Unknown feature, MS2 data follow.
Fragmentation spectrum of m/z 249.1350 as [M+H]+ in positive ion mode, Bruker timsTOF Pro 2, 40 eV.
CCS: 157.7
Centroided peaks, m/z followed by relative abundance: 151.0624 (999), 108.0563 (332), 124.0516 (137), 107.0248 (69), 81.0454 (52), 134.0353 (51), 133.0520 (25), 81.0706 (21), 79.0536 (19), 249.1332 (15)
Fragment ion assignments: 151.0624 C6H7N4O+; 134.0353 C6H4N3O+. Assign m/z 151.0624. C6H7N4O+. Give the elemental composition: C12H16N4O2. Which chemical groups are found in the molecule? alcohol, pyrazole, pyrimidine. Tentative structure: Cn1ncc2c(=O)n(CC3(O)CCCC3)cnc21.
